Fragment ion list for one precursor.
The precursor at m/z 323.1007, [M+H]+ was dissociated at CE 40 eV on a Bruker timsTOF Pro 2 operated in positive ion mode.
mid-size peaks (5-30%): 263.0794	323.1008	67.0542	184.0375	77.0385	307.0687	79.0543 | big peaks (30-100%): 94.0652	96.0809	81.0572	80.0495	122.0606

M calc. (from [M+H]+): 323.1007 - 1.0073 = 322.0934 Da
Mass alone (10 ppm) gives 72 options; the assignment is C16H13F3N2O2, error +1.6 ppm, RDBE 10.
Product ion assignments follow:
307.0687 C15H10F3N2O2+, loss of CH4
263.0794 C14H10F3N2+, loss of C2H4O2
77.0385 C6H5+, loss of C10H9F3N2O2; phenyl
Pretty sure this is n1cc(C(=O)O)c(C(C)C)nc1C=Cc1cc(F)c(F)c(F)c1 - formula checks out as C16H13F3N2O2.
